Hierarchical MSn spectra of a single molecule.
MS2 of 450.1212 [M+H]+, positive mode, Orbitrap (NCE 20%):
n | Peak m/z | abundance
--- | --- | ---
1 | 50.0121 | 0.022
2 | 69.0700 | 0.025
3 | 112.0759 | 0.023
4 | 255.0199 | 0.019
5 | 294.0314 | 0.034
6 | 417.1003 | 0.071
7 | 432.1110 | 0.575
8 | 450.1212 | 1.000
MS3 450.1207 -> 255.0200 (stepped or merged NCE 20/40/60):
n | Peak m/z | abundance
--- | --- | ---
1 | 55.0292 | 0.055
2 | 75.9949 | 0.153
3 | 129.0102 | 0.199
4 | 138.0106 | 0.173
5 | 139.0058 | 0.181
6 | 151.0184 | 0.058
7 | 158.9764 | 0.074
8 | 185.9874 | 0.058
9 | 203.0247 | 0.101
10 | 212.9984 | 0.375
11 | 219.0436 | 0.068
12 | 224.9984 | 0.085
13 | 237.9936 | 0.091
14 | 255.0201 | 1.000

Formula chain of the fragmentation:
C19H22Cl2N7O2+ -(C9H13N3O2)-> C10H9Cl2N4+
FORMULA: C19H21Cl2N7O2
SMILES: c1nc(Nc2cnn(CCCCCC(=O)NO)c2)nc(Nc2ccc(Cl)cc2)c1Cl
NAME: JAK/HDAC-IN-1
